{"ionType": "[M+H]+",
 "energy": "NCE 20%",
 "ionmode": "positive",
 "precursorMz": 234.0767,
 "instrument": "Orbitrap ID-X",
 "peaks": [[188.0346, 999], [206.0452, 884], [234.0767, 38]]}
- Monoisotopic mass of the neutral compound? 233.0688
- Write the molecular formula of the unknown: C12H11NO4
- Assign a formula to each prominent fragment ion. 206.0452 C10H8NO4+, 188.0346 C10H6NO3+
- What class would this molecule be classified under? Organoheterocyclic compounds > Quinolines and derivatives > Quinolones and derivatives
- Top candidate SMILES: C1(=O)C(=O)Nc2ccccc2C1C(=O)OCC
